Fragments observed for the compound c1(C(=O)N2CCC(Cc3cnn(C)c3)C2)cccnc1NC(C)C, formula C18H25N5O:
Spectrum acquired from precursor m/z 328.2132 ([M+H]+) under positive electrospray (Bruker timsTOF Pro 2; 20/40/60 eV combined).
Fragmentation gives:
78.0341 2 C5H4N+
93.0450 24 C5H5N2+
95.0608 4 C5H7N2+
103.0294 3 C6H3N2+
104.0500 5 C7H6N+
118.0654 2 C8H8N+
121.0400 43 C6H5N2O+
123.0555 7 C6H7N2O+
145.0765 100 C9H9N2+
163.0872 69 C9H11N2O+
166.1343 10 C9H16N3+
286.1666 19 C15H20N5O+
328.2139 81 C18H26N5O+
CCS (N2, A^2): 175.4
